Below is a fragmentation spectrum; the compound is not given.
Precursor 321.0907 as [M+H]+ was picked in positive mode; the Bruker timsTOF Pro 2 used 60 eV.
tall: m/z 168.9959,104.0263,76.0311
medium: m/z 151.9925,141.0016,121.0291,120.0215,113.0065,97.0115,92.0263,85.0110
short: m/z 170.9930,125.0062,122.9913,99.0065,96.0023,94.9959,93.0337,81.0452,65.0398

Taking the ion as [M+H]+, the neutral mass is 321.0907 - 1.0073 = 320.0834 Da.
formula_candidates=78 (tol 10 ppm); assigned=C15H16N2O4S; error=+1.1 ppm; rdbe=9
Product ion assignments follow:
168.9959 C7H5O3S+, loss of C8H12N2O
151.9925 C7H4O2S+, loss of C8H13N2O2
104.0263 C7H4O+, loss of C8H13N2O3S
97.0115 C5H5S+, loss of C10H12N2O4
76.0311 C6H4+, loss of C9H13N2O4S
Confirmed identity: N-(2-hydroxypyridin-3-yl)-2-(propane-2-sulfonyl)benzamide, C15H16N2O4S, CC(C)S(=O)(=O)c1ccccc1C(=O)Nc1cccnc1O
